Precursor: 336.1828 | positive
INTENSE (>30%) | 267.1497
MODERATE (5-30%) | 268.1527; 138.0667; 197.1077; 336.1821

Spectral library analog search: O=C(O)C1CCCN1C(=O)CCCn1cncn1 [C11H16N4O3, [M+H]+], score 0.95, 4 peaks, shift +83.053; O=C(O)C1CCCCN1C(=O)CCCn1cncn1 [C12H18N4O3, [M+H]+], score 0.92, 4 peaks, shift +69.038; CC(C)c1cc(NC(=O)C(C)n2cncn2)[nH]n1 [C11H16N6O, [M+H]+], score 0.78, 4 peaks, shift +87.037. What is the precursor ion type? [M+H]+. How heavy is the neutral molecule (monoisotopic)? 335.1746. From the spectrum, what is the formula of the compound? C19H21N5O. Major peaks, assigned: 267.1497 C17H19N2O+, 197.1077 C13H13N2+, 138.0667 C6H8N3O+. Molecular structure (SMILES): n1cncn1CCCC(=O)Nc1ccccc1N(C)c1ccccc1. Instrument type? Bruker timsTOF Pro 2. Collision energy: 20 eV.
